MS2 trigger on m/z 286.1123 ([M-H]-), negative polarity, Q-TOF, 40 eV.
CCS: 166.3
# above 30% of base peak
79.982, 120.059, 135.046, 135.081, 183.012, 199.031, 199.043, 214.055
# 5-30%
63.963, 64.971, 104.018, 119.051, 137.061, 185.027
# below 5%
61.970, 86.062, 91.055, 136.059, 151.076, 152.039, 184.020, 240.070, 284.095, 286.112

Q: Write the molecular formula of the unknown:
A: C13H21NO4S
Q: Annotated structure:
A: CCC(CO)NS(=O)(=O)c1cc(OC)c(C)cc1C
Q: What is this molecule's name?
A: N-(1-hydroxybutan-2-yl)-5-methoxy-2,4-dimethylbenzene-1-sulfonamide
